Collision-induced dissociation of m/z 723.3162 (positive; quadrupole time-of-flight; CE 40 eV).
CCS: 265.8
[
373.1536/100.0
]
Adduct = [2M+Na]+
Formula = C21H22N2O3
